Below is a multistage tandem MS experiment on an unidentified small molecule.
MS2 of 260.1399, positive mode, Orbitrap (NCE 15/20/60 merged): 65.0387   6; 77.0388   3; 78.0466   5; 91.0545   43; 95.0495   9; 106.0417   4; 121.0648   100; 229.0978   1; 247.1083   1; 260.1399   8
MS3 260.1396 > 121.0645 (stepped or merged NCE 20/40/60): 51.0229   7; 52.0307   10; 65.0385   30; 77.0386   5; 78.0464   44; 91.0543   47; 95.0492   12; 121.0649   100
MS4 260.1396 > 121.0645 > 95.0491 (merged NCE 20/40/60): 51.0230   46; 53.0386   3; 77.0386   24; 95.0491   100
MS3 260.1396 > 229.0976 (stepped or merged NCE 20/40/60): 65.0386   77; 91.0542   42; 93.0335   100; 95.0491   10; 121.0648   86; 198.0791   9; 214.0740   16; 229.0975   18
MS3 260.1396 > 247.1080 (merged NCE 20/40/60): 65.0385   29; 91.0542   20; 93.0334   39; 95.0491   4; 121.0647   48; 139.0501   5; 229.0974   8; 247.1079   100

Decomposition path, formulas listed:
C14H18N3O2+ -(C6H9N3O)-> C8H9O+ -(C2H2)-> C6H7O+
C14H18N3O2+ -(CH5N)-> C13H13N2O2+
Note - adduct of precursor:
[M+H]+
Formula:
C14H17N3O2
Output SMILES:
COc1cccc(CN(C)C(=O)c2[nH]ncc2C)c1
